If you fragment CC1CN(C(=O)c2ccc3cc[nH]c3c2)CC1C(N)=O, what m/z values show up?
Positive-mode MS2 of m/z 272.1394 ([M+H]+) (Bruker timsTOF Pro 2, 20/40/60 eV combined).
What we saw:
#mass/charge|RelativeIntensity
89.039|14
116.050|64
133.076|2
144.045|100
161.071|3
189.103|9
272.140|2
